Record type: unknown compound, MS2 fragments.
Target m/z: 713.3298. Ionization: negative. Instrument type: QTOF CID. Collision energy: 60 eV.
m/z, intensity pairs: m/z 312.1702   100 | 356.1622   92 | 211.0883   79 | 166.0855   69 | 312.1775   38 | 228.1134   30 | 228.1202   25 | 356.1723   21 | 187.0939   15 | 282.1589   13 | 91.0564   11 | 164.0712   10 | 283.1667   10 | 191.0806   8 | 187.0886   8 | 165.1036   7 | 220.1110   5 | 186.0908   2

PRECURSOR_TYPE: [2M-H]-
MONOISOTOPIC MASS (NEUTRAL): 357.1689
Which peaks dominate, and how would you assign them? 356.1622 C19H22N3O4-; 312.1702 C18H22N3O2-; 228.1134 C13H14N3O-; 211.0883 C13H11N2O-; 166.0855 C9H12NO2-
What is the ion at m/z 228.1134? C13H14N3O-
Chemical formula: C19H23N3O4
Calc. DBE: 10
SMILES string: Cc1c(C(=O)N(CC(=O)O)Cc2ccccc2)cnn1C1CCOCC1
